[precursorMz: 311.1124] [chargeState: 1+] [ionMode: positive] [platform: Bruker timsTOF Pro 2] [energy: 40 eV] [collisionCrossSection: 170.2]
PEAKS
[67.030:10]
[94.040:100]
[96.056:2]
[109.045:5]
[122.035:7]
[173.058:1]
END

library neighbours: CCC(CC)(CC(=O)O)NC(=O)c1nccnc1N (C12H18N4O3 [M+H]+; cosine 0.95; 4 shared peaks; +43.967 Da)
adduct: [M+H]+
neutral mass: 310.1041
formula: C14H13F3N4O
fragments: 122.035 C5H4N3O+; 94.040 C4H4N3+
smiles: Nc1nccnc1C(=O)NC(Cc1ccccc1)C(F)(F)F
